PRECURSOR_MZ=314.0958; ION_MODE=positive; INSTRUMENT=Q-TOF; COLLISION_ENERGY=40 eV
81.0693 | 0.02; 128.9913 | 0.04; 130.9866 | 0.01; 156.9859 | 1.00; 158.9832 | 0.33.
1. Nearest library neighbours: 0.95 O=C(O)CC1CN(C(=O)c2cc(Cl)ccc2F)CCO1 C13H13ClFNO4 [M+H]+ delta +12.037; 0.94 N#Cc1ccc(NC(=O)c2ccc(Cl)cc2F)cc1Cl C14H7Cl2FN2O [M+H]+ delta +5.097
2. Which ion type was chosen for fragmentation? [M+H]+
3. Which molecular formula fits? C15H17ClFNO3
4. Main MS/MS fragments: 156.9859 C7H3ClFO+, 128.9913 C6H3ClF+
5. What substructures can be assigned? ester; amide; methoxy; benzene ring; aryl fluoride; aryl chloride
6. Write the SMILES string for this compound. COC(=O)C1(NC(=O)c2c(F)cccc2Cl)CCCCC1
